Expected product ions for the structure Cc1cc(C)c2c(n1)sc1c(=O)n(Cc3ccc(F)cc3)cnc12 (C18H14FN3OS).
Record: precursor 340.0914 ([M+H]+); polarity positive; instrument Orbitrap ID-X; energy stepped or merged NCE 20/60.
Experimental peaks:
109.045	0.859 C7H6F+
201.048	0.041
202.043	0.022 C10H8N3S+
203.051	0.109 C10H9N3S+
231.046	0.022 C11H9N3OS+
232.054	0.030 C11H10N3OS+
297.086	0.112
340.091	1.000 C18H15FN3OS+
